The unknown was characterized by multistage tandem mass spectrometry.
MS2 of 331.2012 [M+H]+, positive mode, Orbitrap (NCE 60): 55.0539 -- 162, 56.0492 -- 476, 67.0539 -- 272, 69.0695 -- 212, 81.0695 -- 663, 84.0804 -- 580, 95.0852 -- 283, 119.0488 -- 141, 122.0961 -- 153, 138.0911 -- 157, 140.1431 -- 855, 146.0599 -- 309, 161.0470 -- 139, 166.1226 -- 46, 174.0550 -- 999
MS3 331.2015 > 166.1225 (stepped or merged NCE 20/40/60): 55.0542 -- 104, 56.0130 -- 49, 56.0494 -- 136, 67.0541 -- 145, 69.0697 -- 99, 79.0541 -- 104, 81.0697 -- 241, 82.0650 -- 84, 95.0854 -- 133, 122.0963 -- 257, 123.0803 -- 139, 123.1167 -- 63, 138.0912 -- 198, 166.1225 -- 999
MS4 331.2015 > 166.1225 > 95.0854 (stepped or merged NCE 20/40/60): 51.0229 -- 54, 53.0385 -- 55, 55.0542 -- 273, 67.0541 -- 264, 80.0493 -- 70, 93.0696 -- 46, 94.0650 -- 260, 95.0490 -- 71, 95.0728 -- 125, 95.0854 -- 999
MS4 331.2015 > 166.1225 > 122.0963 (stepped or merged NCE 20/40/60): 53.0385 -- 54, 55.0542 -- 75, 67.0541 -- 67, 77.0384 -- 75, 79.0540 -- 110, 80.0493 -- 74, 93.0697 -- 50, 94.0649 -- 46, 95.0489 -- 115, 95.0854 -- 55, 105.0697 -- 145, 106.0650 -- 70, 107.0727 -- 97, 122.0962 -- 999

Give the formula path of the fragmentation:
C19H27N2O3+ -(C9H11NO2)-> C10H16NO+ -(C3H5NO)-> C7H11+
C19H27N2O3+ -(C9H11NO2)-> C10H16NO+ -(C2H4O)-> C8H12N+
FORMULA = C19H26N2O3
SMILES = COc1ccc2[nH]c(C(=O)N3CCC(CC(C)(C)O)CC3)cc2c1
